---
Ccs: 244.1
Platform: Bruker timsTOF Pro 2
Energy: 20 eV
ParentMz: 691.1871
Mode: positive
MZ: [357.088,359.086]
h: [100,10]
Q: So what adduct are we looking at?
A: [2M+Na]+
Q: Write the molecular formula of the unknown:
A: C16H18N2O4S
Q: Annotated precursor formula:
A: C32H36N4NaO8S2+
Q: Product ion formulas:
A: 357.088 C16H18N2NaO4S+
